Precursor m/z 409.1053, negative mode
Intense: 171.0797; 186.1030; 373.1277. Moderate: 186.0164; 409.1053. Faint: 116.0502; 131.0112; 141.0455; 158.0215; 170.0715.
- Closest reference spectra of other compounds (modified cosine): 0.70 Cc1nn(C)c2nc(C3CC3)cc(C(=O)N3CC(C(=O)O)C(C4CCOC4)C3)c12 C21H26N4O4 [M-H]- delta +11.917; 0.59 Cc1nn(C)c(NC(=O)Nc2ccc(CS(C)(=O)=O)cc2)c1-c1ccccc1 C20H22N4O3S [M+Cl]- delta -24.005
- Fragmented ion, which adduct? [M+Cl]-
- So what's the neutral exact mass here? 374.1354
- Which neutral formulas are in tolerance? C11H19ClF4N8 (+0.4 ppm), C19H17F3N4O (+1.2 ppm), C16H18F4N4O2 (-1.8 ppm), C9H15F5N10O (+2.3 ppm), C13H28ClFN4OS2 (-4.8 ppm); 58 CHNOPSFCl formulas within 5 ppm
- From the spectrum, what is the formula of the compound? C19H17F3N4O
- Determine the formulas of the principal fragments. 373.1277 C19H16F3N4O-, 186.1030 C11H12N3-, 171.0797 C10H9N3-
- Neutral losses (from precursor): ClH (hydrogen chloride) to 373.1277
- Report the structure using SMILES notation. Cc1nn(C)c(NC(=O)NCc2cc(F)c(F)c(F)c2)c1-c1ccccc1
- Instrument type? Orbitrap ID-X
- Collision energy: merged NCE 15/20/60
